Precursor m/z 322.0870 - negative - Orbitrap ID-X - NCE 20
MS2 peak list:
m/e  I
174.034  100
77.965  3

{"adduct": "[M-H]-", "neutral_mass": "323.0940", "formula": "C14H17N3O4S", "fragments": "174.034 C5H8N3O2S-", "groups": "carboxylic acid, sulfonamide, benzene ring, pyrazole", "smiles": "Cc1c(S(=O)(=O)NCC(C(=O)O)c2ccccc2)cnn1C"}
